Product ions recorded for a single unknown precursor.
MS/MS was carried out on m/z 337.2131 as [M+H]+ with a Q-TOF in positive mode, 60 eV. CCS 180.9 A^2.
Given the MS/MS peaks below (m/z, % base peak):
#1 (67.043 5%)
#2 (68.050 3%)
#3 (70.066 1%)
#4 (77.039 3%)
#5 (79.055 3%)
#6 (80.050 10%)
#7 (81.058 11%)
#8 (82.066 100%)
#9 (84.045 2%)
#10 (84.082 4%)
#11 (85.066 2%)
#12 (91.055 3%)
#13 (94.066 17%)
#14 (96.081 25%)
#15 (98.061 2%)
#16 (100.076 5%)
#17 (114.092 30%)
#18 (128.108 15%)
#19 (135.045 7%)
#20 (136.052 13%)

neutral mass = 336.2049
precursor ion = C18H29N2O4+
formula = C18H28N2O4
rdbe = 6
groups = amide, methoxy, tertiary amine, benzene ring, pyrrolidine
smiles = COc1cc(C)ccc1OCC(=O)N(C)CC1CC(OC)CN1C
